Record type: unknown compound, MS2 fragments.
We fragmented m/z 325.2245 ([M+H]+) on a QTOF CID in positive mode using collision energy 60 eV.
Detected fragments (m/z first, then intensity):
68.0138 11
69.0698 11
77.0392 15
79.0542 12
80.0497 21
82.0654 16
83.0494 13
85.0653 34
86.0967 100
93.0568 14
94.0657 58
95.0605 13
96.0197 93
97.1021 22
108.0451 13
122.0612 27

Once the [M+H]+ adduct is accounted for, M = 325.2245 - 1.0073 = 324.2172 Da.
Candidates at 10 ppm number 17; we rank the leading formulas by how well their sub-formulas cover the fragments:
C16H28N4O3 +3.3 ppm, 100%
C14H25FN8 -4.3 ppm, 98%
C21H28N2O -9.1 ppm, 80%
C13H30ClFN6 -10.0 ppm, 67%
Candidates C16H28N4O3 and C14H25FN8 explain the spectrum equally; C16H28N4O3 is correct (+3.3 ppm, RDBE 5).
Identify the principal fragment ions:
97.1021 C7H13+, loss of C9H16N4O3
96.0197 C3H2N3O+, loss of C13H27NO2
94.0657 C6H8N+, loss of C10H21N3O3
86.0967 C5H12N+, loss of C11H17N3O3
85.0653 C5H9O+, loss of C11H20N4O2
82.0654 C5H8N+, loss of C11H21N3O3
80.0497 C5H6N+, loss of C11H23N3O3
Fragment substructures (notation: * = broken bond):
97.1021 *CCC(*)C(C)(C)C
96.0197 *C(=O)c1cn(*)nn1
86.0967 *NC(*)C(C)(C)C
85.0653 *C1CCOCC1
Note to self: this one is COCCC(NC(=O)c1cn(C2CCOCC2)nn1)C(C)(C)C, C16H28N4O3.
